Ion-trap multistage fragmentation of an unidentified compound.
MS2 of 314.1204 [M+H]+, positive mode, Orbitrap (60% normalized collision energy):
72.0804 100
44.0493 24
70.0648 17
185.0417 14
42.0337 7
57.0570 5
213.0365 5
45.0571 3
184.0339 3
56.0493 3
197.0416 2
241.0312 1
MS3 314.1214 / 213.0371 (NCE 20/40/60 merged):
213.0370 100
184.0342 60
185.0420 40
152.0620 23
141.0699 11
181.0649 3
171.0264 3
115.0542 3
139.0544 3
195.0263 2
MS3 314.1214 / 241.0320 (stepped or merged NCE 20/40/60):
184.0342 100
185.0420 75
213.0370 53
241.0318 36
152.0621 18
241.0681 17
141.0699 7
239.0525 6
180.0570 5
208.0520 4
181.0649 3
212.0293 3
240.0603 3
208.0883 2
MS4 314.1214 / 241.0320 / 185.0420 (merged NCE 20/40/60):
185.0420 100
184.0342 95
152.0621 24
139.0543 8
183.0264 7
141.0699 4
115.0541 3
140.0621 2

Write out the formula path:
C18H20NO2S+, minus C5H11NO gives C13H9OS+
C18H20NO2S+, minus C4H11N gives C14H9O2S+, minus C2O2 gives C12H9S+
Q: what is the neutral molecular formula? C18H19NO2S. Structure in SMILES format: CN(C)CCOc1ccc2c(c1)Sc1ccccc1CC2=O.
